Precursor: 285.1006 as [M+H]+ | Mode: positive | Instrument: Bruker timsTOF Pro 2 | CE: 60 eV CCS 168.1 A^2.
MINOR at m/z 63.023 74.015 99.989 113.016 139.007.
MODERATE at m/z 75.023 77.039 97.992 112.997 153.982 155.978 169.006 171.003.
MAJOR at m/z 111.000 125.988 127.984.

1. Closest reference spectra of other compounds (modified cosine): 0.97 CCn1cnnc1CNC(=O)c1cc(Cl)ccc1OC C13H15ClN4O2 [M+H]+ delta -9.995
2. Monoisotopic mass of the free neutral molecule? 284.0928
3. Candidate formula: C13H17ClN2O3
4. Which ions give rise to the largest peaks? 169.006 C8H6ClO2+; 153.982 C7H3ClO2+; 125.988 C6H3ClO+; 111.000 C6H4Cl+; 97.992 C5H3Cl+
5. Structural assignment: COc1ccc(Cl)cc1C(=O)NCC1CNCCO1
